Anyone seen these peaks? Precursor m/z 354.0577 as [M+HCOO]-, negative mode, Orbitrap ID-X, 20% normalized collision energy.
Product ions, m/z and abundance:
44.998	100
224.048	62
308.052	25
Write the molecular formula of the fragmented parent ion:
C16H17ClNO4S-
Annotate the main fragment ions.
308.052 C15H15ClNO2S-; 224.048 C11H11ClNO2-
What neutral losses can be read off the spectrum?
CH2O2 (formic acid from the adduct) to 308.052
Based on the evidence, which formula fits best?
C15H16ClNO2S
Canonical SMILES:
O=C(CCc1cccc(Cl)c1)NCC(O)c1cccs1
